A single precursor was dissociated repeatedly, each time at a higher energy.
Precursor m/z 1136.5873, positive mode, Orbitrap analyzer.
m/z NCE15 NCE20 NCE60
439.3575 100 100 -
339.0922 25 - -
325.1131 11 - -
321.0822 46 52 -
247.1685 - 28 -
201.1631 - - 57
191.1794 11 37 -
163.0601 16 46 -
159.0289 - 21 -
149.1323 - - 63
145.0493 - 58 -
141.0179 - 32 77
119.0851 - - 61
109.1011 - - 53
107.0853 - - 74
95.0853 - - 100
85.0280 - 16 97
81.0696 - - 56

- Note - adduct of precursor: [M+NH4]+
- Interpreted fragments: 163.0601 C6H11O5+, 159.0289 C6H7O5+, 145.0493 C6H9O4+, 141.0179 C6H5O4+, 85.0280 C4H5O2+, 81.0696 C6H9+
- Neutral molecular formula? C54H86O24
- Inferred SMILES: CC1(C)CCC2(C(=O)OC3OC(CO)C(O)C(O)C3O)CCC3(C)C(=CCC4C5(C)CCC(OC6OC(C(=O)O)C(OC7OC(CO)C(O)C(O)C7O)C(O)C6OC6OC(CO)C(O)C(O)C6O)C(C)(C)C5CCC43C)C2C1
